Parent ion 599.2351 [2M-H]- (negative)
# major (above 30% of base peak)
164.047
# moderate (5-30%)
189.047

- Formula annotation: C15H16N4O3
- Parent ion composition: C30H31N8O6-
- Top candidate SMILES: n1cc(NC(=O)C2CC(=O)N(c3ccc(OC)cc3)C2)c[nH]1
- Which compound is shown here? 1-(4-methoxyphenyl)-5-oxo-N-(1H-pyrazol-4-yl)pyrrolidine-3-carboxamide
- Instrument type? Bruker timsTOF Pro 2
- Which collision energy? 60 eV
- CCS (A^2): 237.7
